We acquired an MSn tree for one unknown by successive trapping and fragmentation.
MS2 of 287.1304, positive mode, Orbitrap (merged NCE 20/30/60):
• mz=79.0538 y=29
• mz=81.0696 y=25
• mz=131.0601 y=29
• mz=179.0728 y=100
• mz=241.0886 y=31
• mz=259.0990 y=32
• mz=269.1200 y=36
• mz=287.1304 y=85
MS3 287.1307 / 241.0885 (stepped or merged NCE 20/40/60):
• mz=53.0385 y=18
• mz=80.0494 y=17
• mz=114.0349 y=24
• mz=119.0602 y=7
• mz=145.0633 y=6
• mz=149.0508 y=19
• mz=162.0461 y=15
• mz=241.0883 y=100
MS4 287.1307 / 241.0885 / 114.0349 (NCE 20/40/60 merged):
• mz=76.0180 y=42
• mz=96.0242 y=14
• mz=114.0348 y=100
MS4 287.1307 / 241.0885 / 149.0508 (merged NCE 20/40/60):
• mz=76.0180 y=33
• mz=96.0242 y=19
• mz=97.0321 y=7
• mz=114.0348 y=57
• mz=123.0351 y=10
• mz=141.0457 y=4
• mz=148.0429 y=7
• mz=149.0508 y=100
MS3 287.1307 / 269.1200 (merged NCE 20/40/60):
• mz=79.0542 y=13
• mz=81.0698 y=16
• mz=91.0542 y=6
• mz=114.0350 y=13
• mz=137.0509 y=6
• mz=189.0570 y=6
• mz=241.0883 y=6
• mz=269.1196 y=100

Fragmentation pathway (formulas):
C15H16FN4O+, minus C2H6O gives C13H10FN4+
C15H16FN4O+, minus H2O gives C15H14FN4+
1. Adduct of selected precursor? [M+H]+
2. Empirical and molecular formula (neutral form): C15H15FN4O
3. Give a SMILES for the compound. O=C(Nc1ccn(-c2ncccc2F)n1)C1CC12CCC2
